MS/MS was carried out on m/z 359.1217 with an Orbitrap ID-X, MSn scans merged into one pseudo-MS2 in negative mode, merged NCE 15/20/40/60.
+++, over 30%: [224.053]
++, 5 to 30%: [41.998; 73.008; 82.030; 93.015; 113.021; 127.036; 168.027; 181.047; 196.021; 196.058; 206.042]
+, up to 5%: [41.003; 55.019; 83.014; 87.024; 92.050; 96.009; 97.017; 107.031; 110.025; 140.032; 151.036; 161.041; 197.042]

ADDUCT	[M-H]-
FRAGMENTS	224.053 C11H8F2NO2-, 127.036 C7H5F2-, 113.021 C6H3F2-, 93.015 C6H2F-, 41.998 CNO-
FORMULA	C19H18F2N2O3
GROUPS	amide, lactam, methoxy, benzene ring, aryl fluoride
SMILES	COc1ccc(N2CC(C(=O)NCc3cc(F)cc(F)c3)CC2=O)cc1
